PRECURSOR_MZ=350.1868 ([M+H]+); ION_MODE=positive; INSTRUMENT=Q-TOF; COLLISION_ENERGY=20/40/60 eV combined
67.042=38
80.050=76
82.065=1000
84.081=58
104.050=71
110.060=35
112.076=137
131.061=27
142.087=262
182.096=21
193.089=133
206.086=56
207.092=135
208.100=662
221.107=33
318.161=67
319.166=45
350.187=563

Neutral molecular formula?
C21H23N3O2
Composition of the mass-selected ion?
C21H24N3O2+
Formula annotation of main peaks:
208.100 C14H12N2+, 207.092 C14H11N2+, 142.087 C7H12NO2+, 112.076 C6H10NO+, 82.065 C5H8N+
Key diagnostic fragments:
84.081 = tetrahydropyridinium (piperidine type)
Which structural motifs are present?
amide, benzene ring, indole, piperidine
Predicted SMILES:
CON1CCC(C(=O)Nc2c(-c3ccccc3)[nH]c3ccccc23)CC1
